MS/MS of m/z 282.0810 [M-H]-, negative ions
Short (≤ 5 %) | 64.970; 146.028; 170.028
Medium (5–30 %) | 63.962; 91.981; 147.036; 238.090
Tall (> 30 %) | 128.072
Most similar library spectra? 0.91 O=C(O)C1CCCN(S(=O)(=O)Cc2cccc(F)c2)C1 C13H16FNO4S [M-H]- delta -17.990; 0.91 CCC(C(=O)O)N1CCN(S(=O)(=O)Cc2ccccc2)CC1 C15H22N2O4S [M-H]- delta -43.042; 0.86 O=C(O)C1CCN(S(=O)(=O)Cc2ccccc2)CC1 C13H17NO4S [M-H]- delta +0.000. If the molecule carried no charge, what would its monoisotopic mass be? 283.0878. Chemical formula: C13H17NO4S. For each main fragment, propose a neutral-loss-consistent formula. 238.090 C12H16NO2S-, 128.072 C6H10NO2-, 91.981 CH2NO2S-. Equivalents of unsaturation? 6. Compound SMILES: O=C(O)C1CCCN(S(=O)(=O)Cc2ccccc2)C1. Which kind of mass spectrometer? Bruker timsTOF Pro 2. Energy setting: 40 eV. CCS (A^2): 158.9.
